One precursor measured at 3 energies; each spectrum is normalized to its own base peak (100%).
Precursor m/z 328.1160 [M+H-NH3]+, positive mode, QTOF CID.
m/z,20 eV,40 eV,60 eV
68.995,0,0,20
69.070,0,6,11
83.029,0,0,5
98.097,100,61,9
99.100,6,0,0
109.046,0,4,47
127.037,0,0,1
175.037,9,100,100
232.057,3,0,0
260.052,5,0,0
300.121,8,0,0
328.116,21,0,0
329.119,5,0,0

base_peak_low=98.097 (C6H12N+); base_peak_high=175.037 (C8H6F3O+)
{"formula": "C16H19F3N2O3", "smiles": "NC(=O)CN(C(=O)Cc1ccc(OC(F)(F)F)cc1)C1CCCC1"}
